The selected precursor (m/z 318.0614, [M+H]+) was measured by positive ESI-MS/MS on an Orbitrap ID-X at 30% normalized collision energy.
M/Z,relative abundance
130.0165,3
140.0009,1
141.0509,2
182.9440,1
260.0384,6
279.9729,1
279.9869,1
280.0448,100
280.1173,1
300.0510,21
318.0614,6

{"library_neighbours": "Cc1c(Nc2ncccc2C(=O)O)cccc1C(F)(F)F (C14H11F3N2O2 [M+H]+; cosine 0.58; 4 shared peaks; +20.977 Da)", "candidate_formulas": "C13H11ClF3N3O (-0.5 ppm), C11H16ClN5S2 (+1.8 ppm), C13H13F2NO4S (+2.5 ppm), C16H10ClF2N3 (+3.1 ppm), C13H16FNO3S2 (-4.5 ppm); 32 CHNOPSFCl formulas within 5 ppm", "formula": "C13H11ClF3N3O", "smiles": "OC(CNc1ncc(Cl)cn1)(c1ccccc1)C(F)(F)F"}
